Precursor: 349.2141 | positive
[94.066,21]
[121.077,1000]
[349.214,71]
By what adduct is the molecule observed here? [M+H]+
Candidate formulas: C20H24N6 (+1.7 ppm), C19H28F4O (-2.3 ppm), C14H29ClN6O2 (+8.0 ppm), C11H27F3N6O3 (-8.2 ppm); 32 CHNOPSFCl formulas within 10 ppm
What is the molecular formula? C20H24N6
Main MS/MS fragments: 121.077 C7H9N2+
What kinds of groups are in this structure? tertiary amine, benzene ring, piperidine, pyrazole
What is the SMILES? C1(c2n[nH]c(-c3ccccc3)n2)CCCN(Cc2cnn3c2CCC3)C1
MS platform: Bruker timsTOF Pro 2
Collision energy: 20/40/60 eV combined
CCS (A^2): 194.4
